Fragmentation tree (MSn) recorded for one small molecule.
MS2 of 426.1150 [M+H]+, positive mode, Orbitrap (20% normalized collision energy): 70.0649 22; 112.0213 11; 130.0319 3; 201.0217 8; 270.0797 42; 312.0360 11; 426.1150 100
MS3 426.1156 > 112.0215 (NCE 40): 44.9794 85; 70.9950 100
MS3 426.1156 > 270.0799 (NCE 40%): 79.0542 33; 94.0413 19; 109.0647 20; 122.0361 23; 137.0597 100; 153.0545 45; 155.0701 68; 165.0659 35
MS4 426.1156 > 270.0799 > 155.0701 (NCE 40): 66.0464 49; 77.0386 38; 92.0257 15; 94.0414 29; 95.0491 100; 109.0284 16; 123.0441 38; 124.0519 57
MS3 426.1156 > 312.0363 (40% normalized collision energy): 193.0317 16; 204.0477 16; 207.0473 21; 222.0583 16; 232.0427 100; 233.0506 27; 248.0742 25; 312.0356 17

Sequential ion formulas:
C18H24N3O5S2+ -(C13H18N2O5S)-> C5H6NS+
C18H24N3O5S2+ -(C6H8N2OS)-> C12H16NO4S+
Q: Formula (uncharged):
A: C18H23N3O5S2
Q: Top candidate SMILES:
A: COc1ccc(S(=O)(=O)N2CCCC2C(=O)NCc2csc(C)n2)cc1OC
Q: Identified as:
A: 1-[(3,4-DIMETHOXYPHENYL)SULFONYL]-N-[(2-METHYL-1,3-THIAZOL-4-YL)METHYL]PROLINAMIDE
